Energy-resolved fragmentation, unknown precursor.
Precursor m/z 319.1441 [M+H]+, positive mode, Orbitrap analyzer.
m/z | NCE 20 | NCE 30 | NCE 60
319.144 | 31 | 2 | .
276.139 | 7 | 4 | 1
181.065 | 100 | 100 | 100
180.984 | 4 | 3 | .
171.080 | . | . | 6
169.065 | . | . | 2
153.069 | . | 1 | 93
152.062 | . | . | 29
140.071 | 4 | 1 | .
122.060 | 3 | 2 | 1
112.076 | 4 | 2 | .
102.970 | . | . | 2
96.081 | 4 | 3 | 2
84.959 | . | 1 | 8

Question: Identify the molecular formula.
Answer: C20H18N2O2
Question: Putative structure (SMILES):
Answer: O=C(Nc1onc2c1CCCC2)c1ccc(-c2ccccc2)cc1
